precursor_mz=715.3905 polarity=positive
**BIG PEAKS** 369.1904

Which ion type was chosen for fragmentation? [2M+Na]+. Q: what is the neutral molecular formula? C18H26N4O3. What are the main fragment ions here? 369.1904 C18H26N4NaO3+. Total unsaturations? 8. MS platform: Bruker timsTOF Pro 2. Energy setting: 40 eV. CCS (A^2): 260.8.
